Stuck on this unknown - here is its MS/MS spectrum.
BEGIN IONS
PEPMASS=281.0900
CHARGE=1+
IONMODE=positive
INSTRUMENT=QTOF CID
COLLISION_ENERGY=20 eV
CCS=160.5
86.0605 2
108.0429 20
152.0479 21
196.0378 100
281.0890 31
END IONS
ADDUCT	[M+Na]+
FORMULA	C14H14N2O3
SMILES	NC(=O)CCCOC(=O)c1nccc2ccccc12
